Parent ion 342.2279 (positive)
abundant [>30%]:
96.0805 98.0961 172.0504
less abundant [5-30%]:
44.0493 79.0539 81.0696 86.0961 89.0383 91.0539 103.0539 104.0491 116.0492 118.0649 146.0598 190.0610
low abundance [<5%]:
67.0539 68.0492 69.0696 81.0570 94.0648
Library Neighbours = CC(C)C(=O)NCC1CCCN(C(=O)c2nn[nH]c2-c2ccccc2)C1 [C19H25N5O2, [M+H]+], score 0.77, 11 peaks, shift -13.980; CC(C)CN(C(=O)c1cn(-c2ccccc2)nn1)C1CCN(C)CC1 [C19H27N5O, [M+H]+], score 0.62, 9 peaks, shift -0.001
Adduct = [M+H]+
Candidate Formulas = C18H31NO5 (+1.2 ppm), C19H35NS2 (-1.4 ppm), C19H27N5O (-2.7 ppm); 10 CHNOPSFCl formulas within 5 ppm
Formula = C19H27N5O
Precursor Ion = C19H28N5O+
Smiles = CC(C)N(C)CC1CCN(C(=O)c2n[nH]nc2-c2ccccc2)CC1
Instrument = Orbitrap ID-X
Collision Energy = NCE 60%
